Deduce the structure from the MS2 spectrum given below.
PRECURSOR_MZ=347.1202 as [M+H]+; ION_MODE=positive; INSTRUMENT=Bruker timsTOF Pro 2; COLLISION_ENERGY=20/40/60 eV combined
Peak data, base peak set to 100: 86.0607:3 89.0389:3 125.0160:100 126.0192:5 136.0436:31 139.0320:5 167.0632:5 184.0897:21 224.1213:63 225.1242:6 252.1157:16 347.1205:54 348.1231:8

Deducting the [M+H]+ adduct from the precursor gives 347.1202 - 1.0073 = 346.1129 Da.
10 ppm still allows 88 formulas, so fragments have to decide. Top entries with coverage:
C18H16F2N2O3 +0.1 ppm, 97%
C13H22N4O3S2 -1.2 ppm, 97%
C15H17F3N2O4 -3.2 ppm, 97%
C15H23ClN2O3S +3.3 ppm, 97%
Fragment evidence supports C15H23ClN2O3S and C18H16F2N2O3 equally; accepted formula C15H23ClN2O3S at +3.3 ppm with RDBE 5.
Formulas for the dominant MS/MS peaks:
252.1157 C14H19ClNO+, loss of CH5NO2S
224.1213 C13H19ClN+, loss of C2H5NO3S
184.0897 C10H15ClN+, loss of C5H9NO3S
136.0436 C4H10NO2S+, loss of C11H14ClNO
125.0160 C7H6Cl+, loss of C8H18N2O3S; chlorobenzyl
Candidate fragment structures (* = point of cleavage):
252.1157 *C(C)(C)C(=O)NCC(C)(C)c1ccccc1Cl
184.0897 *NCC(C)(C)c1ccccc1Cl
136.0436 *C(C)(C)NS(C)(=O)=O
Correct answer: CC(C)(NS(C)(=O)=O)C(=O)NCC(C)(C)c1ccccc1Cl with formula C15H23ClN2O3S
